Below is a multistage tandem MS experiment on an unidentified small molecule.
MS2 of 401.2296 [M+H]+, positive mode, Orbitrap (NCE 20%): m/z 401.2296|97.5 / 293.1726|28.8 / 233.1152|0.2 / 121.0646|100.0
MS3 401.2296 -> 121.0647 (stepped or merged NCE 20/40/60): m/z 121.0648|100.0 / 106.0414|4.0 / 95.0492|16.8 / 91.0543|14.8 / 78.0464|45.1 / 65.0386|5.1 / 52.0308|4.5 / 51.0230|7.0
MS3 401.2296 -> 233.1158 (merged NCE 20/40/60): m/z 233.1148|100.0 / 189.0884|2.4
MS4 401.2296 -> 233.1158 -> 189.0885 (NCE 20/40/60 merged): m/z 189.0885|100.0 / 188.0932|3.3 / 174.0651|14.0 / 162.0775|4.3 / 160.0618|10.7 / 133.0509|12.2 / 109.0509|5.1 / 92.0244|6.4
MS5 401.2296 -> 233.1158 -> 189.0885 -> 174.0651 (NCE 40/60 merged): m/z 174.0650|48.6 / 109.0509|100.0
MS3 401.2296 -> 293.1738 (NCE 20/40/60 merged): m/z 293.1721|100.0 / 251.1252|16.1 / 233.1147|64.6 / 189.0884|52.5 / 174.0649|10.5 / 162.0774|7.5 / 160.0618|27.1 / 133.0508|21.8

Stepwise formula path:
C20H29N6O3+ -(C12H20N6O2)-> C8H9O+
C20H29N6O3+ -(C7H8O)-> C13H21N6O2+
- Empirical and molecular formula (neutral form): C20H28N6O3
- What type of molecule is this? Organoheterocyclic compounds > Imidazopyrimidines > Purines and purine derivatives
- Proposed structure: c1cc(CNc2nc(N(CCO)CCO)nc3c2ncn3C(C)C)ccc1OC
